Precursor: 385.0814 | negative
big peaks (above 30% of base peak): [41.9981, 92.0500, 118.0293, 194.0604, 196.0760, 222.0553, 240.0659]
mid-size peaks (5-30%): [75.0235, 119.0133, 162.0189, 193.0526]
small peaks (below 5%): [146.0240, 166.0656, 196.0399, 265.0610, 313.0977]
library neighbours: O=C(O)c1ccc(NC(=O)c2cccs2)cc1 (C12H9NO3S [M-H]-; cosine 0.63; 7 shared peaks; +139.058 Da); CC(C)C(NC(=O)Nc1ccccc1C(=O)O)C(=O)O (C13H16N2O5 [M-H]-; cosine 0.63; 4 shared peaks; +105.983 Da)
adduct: [M-H]-
formula: C22H14N2O5
fragments: 240.0659 C14H10NO3-; 222.0553 C14H8NO2-; 196.0760 C13H10NO-; 194.0604 C13H8NO-; 162.0189 C8H4NO3-; 118.0293 C7H4NO-; 92.0500 C6H6N-; 41.9981 CNO-
smiles: c1ccc(NC(=O)c2ccc3c(c2)C(=O)N(c2ccccc2)C3=O)cc1C(=O)O
instrument: Orbitrap ID-X
collision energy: NCE 60
